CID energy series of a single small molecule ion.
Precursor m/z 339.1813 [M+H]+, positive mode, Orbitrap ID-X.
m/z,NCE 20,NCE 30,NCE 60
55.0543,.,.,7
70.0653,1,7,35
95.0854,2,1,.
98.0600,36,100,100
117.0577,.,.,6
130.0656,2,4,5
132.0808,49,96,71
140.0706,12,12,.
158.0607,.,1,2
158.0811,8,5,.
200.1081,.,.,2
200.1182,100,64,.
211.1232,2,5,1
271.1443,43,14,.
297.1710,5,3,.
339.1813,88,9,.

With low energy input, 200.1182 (C12H14N3+) is the prominent product ion; with high energy input, 98.0600 (C5H8NO+) is.
{"fragments": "271.1443 C16H19N2O2+; 200.1182 C12H14N3+; 140.0706 C7H10NO2+; 132.0808 C9H10N+; 98.0600 C5H8NO+; 70.0653 C4H8N+", "formula": "C19H22N4O2", "smiles": "c12ccccc1N(C(=O)C1CCN(C(C)=O)C1)CC(n1cccn1)C2"}
